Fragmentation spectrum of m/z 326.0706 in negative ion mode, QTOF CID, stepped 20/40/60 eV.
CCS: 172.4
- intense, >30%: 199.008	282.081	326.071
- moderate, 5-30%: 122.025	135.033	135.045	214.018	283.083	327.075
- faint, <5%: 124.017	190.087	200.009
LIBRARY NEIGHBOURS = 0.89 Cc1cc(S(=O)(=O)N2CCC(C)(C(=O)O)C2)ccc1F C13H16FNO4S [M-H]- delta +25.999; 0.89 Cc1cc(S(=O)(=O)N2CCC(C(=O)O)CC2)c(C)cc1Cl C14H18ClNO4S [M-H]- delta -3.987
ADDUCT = [M-H]-
CANDIDATE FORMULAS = C14H17NO6S (+0.7 ppm), C10H14ClN9S (-0.8 ppm), C14H15ClFN3O3 (-2.2 ppm), C12H12ClF2N7 (-9.8 ppm); 72 CHNOPSFCl formulas within 10 ppm
FORMULA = C14H17NO6S
FRAGMENTS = 282.081 C13H16NO4S-; 214.018 C8H8NO4S-; 199.008 C8H7O4S-; 135.045 C8H7O2-
NEUTRAL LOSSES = CO2 (carbon dioxide) to 282.081
SMILES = c1cc2c(cc1S(=O)(=O)N1CCC(C(=O)O)CC1)OCCO2
NAME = 1-(2,3-dihydro-1,4-benzodioxine-6-sulfonyl)piperidine-4-carboxylic acid
